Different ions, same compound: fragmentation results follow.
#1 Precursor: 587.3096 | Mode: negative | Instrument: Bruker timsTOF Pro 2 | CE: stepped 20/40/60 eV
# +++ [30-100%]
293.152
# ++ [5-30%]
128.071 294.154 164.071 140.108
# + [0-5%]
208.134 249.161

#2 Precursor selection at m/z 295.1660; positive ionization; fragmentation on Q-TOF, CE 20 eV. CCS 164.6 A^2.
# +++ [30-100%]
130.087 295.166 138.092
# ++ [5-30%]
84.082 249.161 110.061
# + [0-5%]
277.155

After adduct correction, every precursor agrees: 294.1584 from 587.3096 as [2M-H]-, 294.1587 from 295.1660 as [M+H]+.
Q: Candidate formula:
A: C15H22N2O4
Q: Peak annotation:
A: from the [M+H]+ precursor, 249.161 C14H21N2O2+, 138.092 C8H12NO+, 130.087 C6H12NO2+, 110.061 C6H8NO+, 84.082 C5H10N+
Q: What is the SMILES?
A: O=C(C(C)Cc1c(C)noc1C)N1CCCCC1C(=O)O
